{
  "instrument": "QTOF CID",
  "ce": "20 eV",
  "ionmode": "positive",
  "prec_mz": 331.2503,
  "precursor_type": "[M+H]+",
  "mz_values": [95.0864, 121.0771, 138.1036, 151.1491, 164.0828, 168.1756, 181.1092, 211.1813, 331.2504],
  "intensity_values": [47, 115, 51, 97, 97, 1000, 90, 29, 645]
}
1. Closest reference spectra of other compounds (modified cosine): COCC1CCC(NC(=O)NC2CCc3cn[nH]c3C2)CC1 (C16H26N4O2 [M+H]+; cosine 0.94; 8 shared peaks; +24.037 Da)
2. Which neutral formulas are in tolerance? C18H35ClN2O (-2.3 ppm), C19H30N4O (+3.2 ppm), C9H28F2N10O (+4.4 ppm), C14H30F4N4 (+7.2 ppm); 10 CHNOPSFCl formulas within 10 ppm
3. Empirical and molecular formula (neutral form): C19H30N4O
4. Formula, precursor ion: C19H31N4O+
5. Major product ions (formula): 168.1756 C11H22N+, 151.1491 C11H19+, 121.0771 C7H9N2+
6. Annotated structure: O=C(NC1CCC2(CCCCC2)CC1)NC1CCc2cn[nH]c2C1
